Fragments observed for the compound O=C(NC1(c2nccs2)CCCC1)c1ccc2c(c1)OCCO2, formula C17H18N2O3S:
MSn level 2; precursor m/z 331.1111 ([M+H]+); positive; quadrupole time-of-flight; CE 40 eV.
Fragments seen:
x <- c(163.0399, 152.0539, 135.0450, 86.0072, 107.0138, 137.0604, 124.0227)
rel_int <- c(1.00, 0.67, 0.14, 0.07, 0.07, 0.05, 0.02)
CCS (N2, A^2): 177.3
